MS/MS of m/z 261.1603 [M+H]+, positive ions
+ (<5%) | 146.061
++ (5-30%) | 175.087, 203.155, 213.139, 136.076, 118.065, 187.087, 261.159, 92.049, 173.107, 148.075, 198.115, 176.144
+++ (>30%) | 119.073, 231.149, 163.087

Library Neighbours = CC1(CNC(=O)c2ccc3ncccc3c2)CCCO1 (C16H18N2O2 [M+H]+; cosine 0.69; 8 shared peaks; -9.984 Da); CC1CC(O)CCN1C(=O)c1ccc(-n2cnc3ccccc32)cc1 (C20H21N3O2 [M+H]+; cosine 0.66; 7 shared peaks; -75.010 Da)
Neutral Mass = 260.1525
Formula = C15H20N2O2
Fragments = 231.149 C14H19N2O+; 213.139 C14H17N2+; 203.155 C13H19N2+; 187.087 C11H11N2O+; 175.087 C10H11N2O+; 163.087 C9H11N2O+; 119.073 C8H9N+; 118.065 C8H8N+
Groups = amide, pyridine
Smiles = CCC1(CNC(=O)c2ccnc(C3CC3)c2)COC1
Name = 2-cyclopropyl-N-[(3-ethyloxetan-3-yl)methyl]pyridine-4-carboxamide
Instrument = Bruker timsTOF Pro 2
Collision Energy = 40 eV
Ccs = 167.0
